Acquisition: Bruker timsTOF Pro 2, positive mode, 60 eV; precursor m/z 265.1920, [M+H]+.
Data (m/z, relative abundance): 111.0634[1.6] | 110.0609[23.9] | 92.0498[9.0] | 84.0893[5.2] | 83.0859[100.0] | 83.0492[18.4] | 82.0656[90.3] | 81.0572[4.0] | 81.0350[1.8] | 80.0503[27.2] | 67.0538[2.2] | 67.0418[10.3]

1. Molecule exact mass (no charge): 264.1838
2. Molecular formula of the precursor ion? C15H25N2O2+
3. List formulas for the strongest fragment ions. 83.0859 C6H11+, 82.0656 C5H8N+, 80.0503 C5H6N+
4. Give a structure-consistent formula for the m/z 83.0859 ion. C6H11+
5. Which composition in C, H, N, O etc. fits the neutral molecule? C15H24N2O2
6. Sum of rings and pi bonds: 5
7. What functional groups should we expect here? amide, tertiary amine, furan
8. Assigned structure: CN(C)C(CNC(=O)C1CCCCC1)c1ccco1
